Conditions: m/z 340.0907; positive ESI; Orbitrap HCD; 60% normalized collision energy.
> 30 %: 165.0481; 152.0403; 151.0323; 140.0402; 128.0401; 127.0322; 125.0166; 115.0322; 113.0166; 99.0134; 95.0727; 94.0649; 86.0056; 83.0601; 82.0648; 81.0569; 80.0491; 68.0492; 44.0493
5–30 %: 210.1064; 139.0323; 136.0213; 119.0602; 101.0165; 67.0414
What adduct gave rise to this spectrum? [M+H]+
What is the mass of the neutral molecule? 339.0824
Elemental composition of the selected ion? C13H18N5O2S2+
Fragment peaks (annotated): 127.0322 C5H7N2S+, 115.0322 C4H7N2S+, 99.0134 C4H5NS+, 94.0649 C6H8N+, 82.0648 C5H8N+
State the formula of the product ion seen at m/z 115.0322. C4H7N2S+
Loss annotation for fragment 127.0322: C8H11N3O2S
Formula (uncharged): C13H17N5O2S2
What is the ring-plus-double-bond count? 8
Moieties: sulfonamide; pyrrolidine; imidazole; thiazole
Which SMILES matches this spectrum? Cn1ccnc1S(=O)(=O)N1CC2CN(c3nccs3)CC2C1
